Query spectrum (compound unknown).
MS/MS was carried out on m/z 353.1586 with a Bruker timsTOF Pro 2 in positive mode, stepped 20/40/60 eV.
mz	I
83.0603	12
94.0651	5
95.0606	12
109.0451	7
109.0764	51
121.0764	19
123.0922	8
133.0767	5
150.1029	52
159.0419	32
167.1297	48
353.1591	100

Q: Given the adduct [M+H]+, what is the neutral mass? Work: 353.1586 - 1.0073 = 352.1513 Da.
Of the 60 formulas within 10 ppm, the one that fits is C17H19F3N4O (+0.6 ppm, RDBE 9).
Assigned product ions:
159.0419 C8H6F3+, loss of C9H14N4O
150.1029 C8H12N3+, loss of C9H8F3NO
121.0764 C7H9N2+, loss of C10H11F3N2O
109.0764 C6H9N2+, loss of C11H11F3N2O
95.0606 C5H7N2+, loss of C12H13F3N2O
Portions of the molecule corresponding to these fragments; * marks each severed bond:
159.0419 *Cc1ccccc1C(F)(F)F
109.0764 *CC(*)c1cn(C)cn1
95.0606 *C(*)c1cn(C)cn1
Hence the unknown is Cn1cnc(C2CN(C(=O)Cc3ccccc3C(F)(F)F)CC2N)c1, corresponding to C17H19F3N4O.
